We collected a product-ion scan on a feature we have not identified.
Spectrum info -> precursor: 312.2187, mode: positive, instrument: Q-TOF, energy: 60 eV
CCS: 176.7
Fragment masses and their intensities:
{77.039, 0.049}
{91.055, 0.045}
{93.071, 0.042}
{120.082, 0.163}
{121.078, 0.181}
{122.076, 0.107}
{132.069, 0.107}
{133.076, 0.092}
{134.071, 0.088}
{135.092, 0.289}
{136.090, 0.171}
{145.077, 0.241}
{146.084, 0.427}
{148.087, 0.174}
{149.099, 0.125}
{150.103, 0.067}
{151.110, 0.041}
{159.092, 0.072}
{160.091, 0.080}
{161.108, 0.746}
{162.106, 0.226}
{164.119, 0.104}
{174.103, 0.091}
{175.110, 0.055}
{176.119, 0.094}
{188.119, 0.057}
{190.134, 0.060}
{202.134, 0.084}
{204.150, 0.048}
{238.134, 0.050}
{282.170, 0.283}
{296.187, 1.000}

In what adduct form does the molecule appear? [M+H]+
Neutral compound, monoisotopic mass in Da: 311.2110
Determine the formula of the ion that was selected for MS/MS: C18H26N5+
Deduce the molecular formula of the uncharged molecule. C18H25N5
Give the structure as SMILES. Cc1nccc(C2CCCN(c3cc(C(C)(C)C)ncn3)C2)n1
